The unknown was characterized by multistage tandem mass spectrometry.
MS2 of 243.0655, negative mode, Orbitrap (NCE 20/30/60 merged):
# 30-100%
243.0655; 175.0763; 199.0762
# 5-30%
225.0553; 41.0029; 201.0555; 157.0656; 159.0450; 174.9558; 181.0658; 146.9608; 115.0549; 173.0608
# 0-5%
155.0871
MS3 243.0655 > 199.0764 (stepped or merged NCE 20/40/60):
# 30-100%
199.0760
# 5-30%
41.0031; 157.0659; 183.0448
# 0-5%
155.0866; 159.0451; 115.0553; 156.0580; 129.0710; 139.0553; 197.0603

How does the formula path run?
C14H11O4- -(CO2)-> C13H11O2-
So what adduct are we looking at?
[M-H]-
Formula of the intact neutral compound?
C14H12O4
What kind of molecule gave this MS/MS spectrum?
Phenylpropanoids and polyketides / Stilbenes
Natural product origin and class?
Shikimates and Phenylpropanoids > Stilbenoids
Substance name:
Oxyresveratrol
What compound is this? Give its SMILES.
Oc1cc(O)cc(C=Cc2ccc(O)cc2O)c1
What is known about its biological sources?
Veratrum grandiflorum, Morus alba, Milicia excelsa and others
